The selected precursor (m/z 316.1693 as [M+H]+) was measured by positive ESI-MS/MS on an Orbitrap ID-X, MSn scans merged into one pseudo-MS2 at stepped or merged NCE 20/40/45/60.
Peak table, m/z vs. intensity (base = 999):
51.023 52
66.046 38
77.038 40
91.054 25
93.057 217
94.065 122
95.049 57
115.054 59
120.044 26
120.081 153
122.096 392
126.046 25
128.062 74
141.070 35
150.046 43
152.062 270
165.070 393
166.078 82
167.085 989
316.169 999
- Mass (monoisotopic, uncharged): 315.1623
- The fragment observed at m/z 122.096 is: C8H12N+
- How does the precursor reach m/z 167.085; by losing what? C9H11NO
- Which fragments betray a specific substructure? 91.054 = benzyl/tropylium, 77.038 = phenyl
- What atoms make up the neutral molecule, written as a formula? C22H21NO
- Functional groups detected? amide, benzene ring
- Which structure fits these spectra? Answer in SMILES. CCN(C(=O)Cc1ccc(-c2ccccc2)cc1)c1ccccc1
